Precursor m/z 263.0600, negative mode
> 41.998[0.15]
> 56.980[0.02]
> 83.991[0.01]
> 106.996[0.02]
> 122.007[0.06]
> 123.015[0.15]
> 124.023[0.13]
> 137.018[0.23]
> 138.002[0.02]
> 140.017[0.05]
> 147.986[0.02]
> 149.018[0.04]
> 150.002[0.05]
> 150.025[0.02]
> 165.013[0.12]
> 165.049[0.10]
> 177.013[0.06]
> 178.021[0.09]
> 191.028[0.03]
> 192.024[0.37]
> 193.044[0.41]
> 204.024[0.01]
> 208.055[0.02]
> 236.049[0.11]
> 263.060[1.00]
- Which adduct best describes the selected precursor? [M-H]-
- Calculate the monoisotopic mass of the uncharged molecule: 264.0681
- State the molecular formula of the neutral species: C11H12N4O2S
- Note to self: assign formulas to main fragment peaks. 193.044 C9H9N2OS-, 192.024 C8H6N3OS-, 178.021 C8H6N2OS-, 165.049 C8H9N2S-, 41.998 CNO-
- Functional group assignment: amide; benzene ring; thiazole
- What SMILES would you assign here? NC(=O)CCNC(=O)c1ccc2nc(N)sc2c1
- MS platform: Orbitrap ID-X, MSn scans merged into one pseudo-MS2
- Collision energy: merged NCE 20/40/45/60
